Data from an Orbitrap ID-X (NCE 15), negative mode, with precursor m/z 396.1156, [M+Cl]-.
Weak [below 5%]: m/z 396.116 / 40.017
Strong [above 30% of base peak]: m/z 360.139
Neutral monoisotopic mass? 361.1460. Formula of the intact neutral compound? C18H23N3O3S. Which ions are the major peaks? 360.139 C18H22N3O3S-. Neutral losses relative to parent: ClH (hydrogen chloride) to 360.139. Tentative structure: O=S(=O)(NC1CC(Cn2cccn2)CC1O)c1cccc(C2CC2)c1.
